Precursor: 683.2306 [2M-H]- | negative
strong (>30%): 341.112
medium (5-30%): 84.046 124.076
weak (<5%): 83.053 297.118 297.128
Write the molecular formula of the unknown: C16H17F3N2O3. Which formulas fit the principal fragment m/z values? 341.112 C16H16F3N2O3-; 124.076 C7H10NO-; 84.046 C4H6NO-. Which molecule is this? 1-({1-[4-(trifluoromethyl)phenyl]pyrrolidin-3-yl}carbamoyl)cyclopropane-1-carboxylic acid. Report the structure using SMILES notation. O=C(O)C1(C(=O)NC2CCN(c3ccc(C(F)(F)F)cc3)C2)CC1. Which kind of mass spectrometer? Bruker timsTOF Pro 2. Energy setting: stepped 20/40/60 eV. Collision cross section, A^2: 252.0.
